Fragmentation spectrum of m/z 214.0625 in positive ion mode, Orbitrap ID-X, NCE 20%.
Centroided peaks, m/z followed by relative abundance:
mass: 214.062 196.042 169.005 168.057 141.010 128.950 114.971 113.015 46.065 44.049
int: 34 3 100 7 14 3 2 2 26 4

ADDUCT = [M+H]+
CANDIDATE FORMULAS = C8H8FN3O3 (+1.2 ppm), C9H12NO3P (-1.2 ppm), C5H13Cl2N5 (+2.0 ppm), C10H12ClNO2 (-2.0 ppm), C6H10F3N3S (+2.2 ppm); 6 CHNOPSFCl formulas within 5 ppm
FORMULA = C10H12ClNO2
RDBE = 5
SMILES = CN(C)C(C(=O)O)c1ccc(Cl)cc1
